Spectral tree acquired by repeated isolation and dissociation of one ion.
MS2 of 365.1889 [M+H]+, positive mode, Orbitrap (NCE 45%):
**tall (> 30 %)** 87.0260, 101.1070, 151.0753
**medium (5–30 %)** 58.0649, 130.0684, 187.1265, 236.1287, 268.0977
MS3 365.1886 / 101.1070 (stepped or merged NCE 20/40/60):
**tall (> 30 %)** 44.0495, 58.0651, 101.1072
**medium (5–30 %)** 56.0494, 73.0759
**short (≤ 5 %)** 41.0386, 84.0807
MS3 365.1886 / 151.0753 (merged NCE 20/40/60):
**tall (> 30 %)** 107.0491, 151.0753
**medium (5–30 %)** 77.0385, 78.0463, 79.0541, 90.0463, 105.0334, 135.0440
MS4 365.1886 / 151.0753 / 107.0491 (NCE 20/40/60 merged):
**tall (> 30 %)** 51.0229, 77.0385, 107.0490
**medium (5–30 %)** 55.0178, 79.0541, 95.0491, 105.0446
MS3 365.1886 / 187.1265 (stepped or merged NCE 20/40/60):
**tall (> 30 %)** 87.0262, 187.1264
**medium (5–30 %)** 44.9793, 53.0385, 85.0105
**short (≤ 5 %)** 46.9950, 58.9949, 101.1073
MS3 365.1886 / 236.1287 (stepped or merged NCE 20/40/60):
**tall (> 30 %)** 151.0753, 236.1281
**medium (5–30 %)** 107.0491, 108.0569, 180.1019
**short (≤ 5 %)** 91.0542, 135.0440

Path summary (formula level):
C19H29N2O3S+, minus C14H16O3S gives C5H13N2+
C19H29N2O3S+, minus C10H18N2OS gives C9H11O2+, minus C2H4O gives C7H7O+
C19H29N2O3S+, minus C10H10O3 gives C9H19N2S+
C19H29N2O3S+, minus C6H11NS gives C13H18NO3+
{"formula": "C19H28N2O3S", "smiles": "c1(OC)cc(CC(=O)N2CCCN(C3CCSC3)CC2)ccc1OC"}
